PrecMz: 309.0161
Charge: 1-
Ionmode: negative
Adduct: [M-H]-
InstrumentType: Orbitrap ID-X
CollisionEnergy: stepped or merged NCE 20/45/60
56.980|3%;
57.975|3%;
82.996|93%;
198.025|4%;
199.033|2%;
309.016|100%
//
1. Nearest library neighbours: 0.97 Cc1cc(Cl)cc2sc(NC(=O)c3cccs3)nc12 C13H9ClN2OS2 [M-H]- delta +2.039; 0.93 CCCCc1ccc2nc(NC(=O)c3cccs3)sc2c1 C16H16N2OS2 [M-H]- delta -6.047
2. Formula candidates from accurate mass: C16H10N2OS2 (-0.3 ppm), C9H11ClF4O5 (+0.8 ppm), C15H6N2O6 (+2.5 ppm), C13H11O7P (-2.8 ppm); 43 CHNOPSFCl formulas within 5 ppm
3. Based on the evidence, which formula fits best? C16H10N2OS2
4. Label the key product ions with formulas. 198.025 C11H6N2S-, 82.996 C4H3S-
5. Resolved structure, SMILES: O=C(Nc1nc2c(ccc3ccccc32)s1)c1cccs1
